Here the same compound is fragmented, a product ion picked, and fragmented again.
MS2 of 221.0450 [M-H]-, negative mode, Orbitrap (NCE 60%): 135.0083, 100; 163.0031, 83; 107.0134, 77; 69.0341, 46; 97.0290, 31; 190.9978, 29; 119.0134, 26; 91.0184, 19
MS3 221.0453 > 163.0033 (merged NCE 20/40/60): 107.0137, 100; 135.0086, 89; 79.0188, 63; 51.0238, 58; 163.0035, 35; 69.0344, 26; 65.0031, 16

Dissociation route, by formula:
C11H9O5- -(C3H6O)-> C8H3O4-
Which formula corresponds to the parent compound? C11H10O5
Which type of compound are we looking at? Phenylpropanoids and polyketides > Coumarins and derivatives > Hydroxycoumarins
Natural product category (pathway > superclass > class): Shikimates and Phenylpropanoids; Coumarins
Identify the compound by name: Isofraxidin
What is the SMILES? COc1cc2ccc(=O)oc2c(OC)c1O
Taxa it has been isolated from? Eleutherococcus senticosus, Artemisia minor and 26 more
